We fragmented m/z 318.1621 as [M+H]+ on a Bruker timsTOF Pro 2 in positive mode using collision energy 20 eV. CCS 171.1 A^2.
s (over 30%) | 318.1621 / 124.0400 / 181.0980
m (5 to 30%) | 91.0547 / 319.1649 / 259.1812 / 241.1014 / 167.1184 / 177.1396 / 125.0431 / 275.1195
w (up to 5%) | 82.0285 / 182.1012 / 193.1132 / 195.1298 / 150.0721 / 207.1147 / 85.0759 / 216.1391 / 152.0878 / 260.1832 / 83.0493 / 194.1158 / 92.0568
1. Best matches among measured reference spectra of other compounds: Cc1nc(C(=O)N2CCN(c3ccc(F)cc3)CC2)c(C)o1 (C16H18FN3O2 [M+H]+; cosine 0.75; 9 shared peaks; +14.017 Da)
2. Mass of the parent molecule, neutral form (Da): 317.1540
3. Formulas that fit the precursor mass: C14H21F2N3O3 (-0.9 ppm), C17H20FN3O2 (+2.7 ppm), C17H23N3OS (-4.3 ppm), C13H26ClF2NO3 (-6.6 ppm), C10H25F2N5S2 (+9.1 ppm); 31 CHNOPSFCl formulas within 10 ppm
4. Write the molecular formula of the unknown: C17H20FN3O2
5. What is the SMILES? Cc1noc(C)c1C(=O)N1CCCN(c2ccc(F)cc2)CC1
